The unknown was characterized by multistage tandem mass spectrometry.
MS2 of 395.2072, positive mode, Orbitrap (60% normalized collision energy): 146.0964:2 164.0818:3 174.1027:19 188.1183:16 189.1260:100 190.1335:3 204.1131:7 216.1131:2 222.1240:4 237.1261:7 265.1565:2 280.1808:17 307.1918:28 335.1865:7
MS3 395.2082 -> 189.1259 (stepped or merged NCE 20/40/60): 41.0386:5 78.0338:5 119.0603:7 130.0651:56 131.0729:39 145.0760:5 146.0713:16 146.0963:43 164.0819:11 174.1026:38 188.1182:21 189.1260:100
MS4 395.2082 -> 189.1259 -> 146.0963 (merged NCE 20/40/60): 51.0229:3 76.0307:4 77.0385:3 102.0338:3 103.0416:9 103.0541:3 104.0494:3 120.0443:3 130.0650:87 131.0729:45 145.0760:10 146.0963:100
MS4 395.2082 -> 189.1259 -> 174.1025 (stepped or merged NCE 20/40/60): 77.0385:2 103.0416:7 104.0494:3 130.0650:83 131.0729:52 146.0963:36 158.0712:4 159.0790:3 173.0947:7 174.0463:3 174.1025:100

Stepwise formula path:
C22H27N4O3+ -(C11H12NO3)-> C11H15N3+ -(CH3N2)-> C10H12N+
C22H27N4O3+ -(C11H12NO3)-> C11H15N3+ -(CH3)-> C10H12N3+
1. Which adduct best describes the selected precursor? [M+H]+
2. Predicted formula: C22H26N4O3
3. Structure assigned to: EiM08-20278
4. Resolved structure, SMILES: COC(=O)C(Cc1ccccc1)NC(=O)c1cc(C(C)C)nc2c1c(C)nn2C
